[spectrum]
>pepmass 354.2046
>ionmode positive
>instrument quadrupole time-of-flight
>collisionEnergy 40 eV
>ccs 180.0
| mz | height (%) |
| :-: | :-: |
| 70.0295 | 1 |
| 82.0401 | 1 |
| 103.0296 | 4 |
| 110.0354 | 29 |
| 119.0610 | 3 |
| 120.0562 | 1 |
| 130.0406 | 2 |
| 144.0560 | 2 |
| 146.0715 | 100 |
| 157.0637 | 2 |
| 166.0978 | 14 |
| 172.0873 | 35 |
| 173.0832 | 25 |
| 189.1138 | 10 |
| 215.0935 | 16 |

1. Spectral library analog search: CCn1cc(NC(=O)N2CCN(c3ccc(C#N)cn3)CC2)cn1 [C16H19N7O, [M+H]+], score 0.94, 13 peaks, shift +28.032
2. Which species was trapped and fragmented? [M+H]+
3. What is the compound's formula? C18H23N7O
4. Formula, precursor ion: C18H24N7O+
5. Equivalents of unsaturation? 11
6. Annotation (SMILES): CC(C)Cn1cc(NC(=O)N2CCN(c3ccc(C#N)cn3)CC2)cn1
